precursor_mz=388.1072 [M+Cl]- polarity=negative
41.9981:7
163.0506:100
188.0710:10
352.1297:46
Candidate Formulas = C12H24F4NO4P (-0.3 ppm), C19H19N3O4 (+0.7 ppm), C13H25Cl2N5O2 (-2.1 ppm), C20H15N7 (-3.1 ppm), C14H19F4N3O3 (+4.4 ppm); 33 CHNOPSFCl formulas within 5 ppm
Formula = C19H19N3O4
Precursor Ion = C19H19ClN3O4-
Groups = amide, lactam, methoxy, benzene ring
Smiles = COc1cccc(N2CC(NC(=O)c3cccc(C(N)=O)c3)CC2=O)c1
Instrument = Orbitrap ID-X
Collision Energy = NCE 30%
